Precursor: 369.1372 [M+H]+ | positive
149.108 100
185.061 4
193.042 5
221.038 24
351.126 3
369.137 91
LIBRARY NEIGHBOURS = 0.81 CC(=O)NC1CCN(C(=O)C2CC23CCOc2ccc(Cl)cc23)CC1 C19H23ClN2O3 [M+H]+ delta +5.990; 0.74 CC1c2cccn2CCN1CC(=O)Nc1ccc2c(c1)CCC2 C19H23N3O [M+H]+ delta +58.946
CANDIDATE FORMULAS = C21H21ClN2O2 (+2.1 ppm), C8H23ClF2N8O2S (-6.0 ppm), C17H25N2O3PS (-6.6 ppm), C11H24F3N2O6P (-6.7 ppm), C14H26ClFN4S2 (+7.5 ppm); 102 CHNOPSFCl formulas within 10 ppm
FORMULA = C21H21ClN2O2
FRAGMENTS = 193.042 C11H10ClO+, 185.061 C12H9O2+
SMILES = c1(CN(C(=O)C2CC23CCOc2ccc(Cl)cc23)C2CC2)ccccn1
INSTRUMENT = Bruker timsTOF Pro 2
COLLISION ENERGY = 20 eV
CCS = 188.3
